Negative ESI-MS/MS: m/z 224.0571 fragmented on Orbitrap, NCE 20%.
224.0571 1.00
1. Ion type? [M-H]-
2. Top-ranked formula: C11H7N5O
3. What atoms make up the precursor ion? C11H6N5O-
4. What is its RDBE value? 11
